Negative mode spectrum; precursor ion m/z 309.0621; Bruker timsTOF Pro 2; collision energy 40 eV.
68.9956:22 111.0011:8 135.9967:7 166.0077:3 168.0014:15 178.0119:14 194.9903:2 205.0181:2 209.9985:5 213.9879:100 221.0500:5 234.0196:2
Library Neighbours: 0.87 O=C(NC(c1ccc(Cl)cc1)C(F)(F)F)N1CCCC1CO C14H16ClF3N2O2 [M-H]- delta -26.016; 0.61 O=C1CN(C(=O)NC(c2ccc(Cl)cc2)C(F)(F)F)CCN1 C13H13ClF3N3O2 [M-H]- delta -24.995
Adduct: [M-H]-
Candidate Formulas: C9H11N8O3P (+0.7 ppm), C12H14ClF3N2O2 (-0.7 ppm), C15H18O3S2 (-1.2 ppm), C14H18Cl2F2O (-2.9 ppm); 64 CHNOPSFCl formulas within 10 ppm
Formula: C12H14ClF3N2O2
Precursor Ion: C12H13ClF3N2O2-
Groups: alcohol, urea, benzene ring, trifluoromethyl, aryl chloride
Smiles: CN(CCO)C(=O)NC(c1ccc(Cl)cc1)C(F)(F)F
Name: 1-[1-(4-chlorophenyl)-2,2,2-trifluoroethyl]-3-(2-hydroxyethyl)-3-methylurea
